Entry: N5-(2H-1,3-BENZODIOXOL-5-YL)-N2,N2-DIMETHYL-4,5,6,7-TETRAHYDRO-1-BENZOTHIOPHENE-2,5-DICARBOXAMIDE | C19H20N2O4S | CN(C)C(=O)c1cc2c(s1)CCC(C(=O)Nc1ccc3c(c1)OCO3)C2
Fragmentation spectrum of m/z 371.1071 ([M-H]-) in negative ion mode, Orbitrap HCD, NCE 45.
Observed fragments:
strong (30-100%) at m/z 208.080 134.025 107.037 135.027.
medium (5-30%) at m/z 108.045 136.040 163.022 343.114 325.103 234.060 118.030 298.093 371.108 160.040.
weak (0-5%) at m/z 164.031 341.097.
